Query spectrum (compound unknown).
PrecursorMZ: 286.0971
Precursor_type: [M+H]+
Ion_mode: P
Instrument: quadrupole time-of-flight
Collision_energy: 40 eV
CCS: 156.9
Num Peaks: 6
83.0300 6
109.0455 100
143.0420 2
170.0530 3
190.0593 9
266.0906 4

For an [M+H]+ ion, the uncharged species has mass 286.0971 - 1.0073 = 285.0898 Da.
Neutral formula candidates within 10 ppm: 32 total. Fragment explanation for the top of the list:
C8H9F2N9O 0.0 ppm, 100%
C10H12F5N3O -0.8 ppm, 100%
C13H11F4N3 +3.2 ppm, 100%
C12H13F2N3O3 -9.4 ppm, 100%
C8H14F3N5OS +9.5 ppm, 100%
Result: C13H11F4N3 (+3.2 ppm, RDBE 8). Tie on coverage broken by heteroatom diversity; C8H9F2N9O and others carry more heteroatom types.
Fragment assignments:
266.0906 C13H11F3N3+, loss of hydrogen fluoride (FH)
190.0593 C7H7F3N3+, loss of C6H5F
109.0455 C7H6F+, loss of C6H6F3N3; fluorobenzyl
For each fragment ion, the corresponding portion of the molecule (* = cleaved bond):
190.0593 *CNc1nc(C)cc(C(F)(F)F)n1
109.0455 *Cc1ccc(F)cc1
ID: c1(C)cc(C(F)(F)F)nc(NCc2ccc(F)cc2)n1  FORMULA: C13H11F4N3
